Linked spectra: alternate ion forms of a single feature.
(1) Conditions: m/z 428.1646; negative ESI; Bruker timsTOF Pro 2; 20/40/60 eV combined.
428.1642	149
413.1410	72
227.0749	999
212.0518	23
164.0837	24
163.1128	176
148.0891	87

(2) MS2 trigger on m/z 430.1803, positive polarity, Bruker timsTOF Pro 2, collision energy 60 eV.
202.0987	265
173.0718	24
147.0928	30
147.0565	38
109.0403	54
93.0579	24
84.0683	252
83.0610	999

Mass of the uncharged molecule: 429.1719 from 428.1646 as [M-H]-, 429.1730 from 430.1803 as [M+H]+.
1. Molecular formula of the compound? C22H27N3O4S
2. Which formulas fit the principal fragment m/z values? from the [M+H]+ precursor, 202.0987 C11H12N3O+, 109.0403 C5H5N2O+, 84.0683 C4H8N2+, 83.0610 C4H7N2+
3. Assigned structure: Cn1c(C)c(NS(=O)(=O)c2cc(C(C)C)c(OC)cc2C)c(=O)n1-c1ccccc1
